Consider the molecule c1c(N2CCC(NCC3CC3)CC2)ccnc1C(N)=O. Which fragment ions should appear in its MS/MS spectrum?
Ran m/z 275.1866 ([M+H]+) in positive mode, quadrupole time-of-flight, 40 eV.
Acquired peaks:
strong (>30%): 133.0770 147.0923 159.0921 175.1213
medium (5-30%): 105.0450 121.0764 131.0608 176.1191
Ion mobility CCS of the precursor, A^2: 173.0
